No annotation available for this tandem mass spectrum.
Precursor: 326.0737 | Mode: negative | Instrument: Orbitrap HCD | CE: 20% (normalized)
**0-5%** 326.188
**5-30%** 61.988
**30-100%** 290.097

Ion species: [M+Cl]-. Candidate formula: C14H17N3O2S. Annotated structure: c1nc(NCC2(S(C)(=O)=O)CC2)c2cc(C)ccc2n1.
